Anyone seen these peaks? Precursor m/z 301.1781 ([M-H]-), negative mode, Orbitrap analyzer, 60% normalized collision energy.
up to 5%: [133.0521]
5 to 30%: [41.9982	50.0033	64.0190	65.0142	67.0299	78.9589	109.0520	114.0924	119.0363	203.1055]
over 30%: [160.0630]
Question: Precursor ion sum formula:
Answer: C15H21N6O-
Question: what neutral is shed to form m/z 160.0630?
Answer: C8H15NO
Question: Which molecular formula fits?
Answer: C15H22N6O
Question: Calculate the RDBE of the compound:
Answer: 8
Question: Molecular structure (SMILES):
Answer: c1(NCCNC(=O)C(CC)CC)ccc(-n2cccn2)nn1
